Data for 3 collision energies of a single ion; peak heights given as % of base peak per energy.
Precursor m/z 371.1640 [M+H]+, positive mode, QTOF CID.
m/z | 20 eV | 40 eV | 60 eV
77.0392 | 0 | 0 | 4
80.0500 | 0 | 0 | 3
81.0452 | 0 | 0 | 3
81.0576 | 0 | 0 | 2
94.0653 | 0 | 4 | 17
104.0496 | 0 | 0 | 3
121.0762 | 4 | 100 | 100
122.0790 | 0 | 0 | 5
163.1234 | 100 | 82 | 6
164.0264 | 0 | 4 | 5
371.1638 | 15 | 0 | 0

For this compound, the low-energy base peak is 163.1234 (C10H15N2+) and the high-energy base peak is 121.0762 (C7H9N2+).
Q: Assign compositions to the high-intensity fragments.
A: 163.1234 C10H15N2+, 121.0762 C7H9N2+, 94.0653 C6H8N+
Q: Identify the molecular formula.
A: C20H23ClN4O
Q: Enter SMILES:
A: c1cc(Cl)c2c(CC(=O)NC3CCCc4cn(C(C)C)nc43)c[nH]c2c1
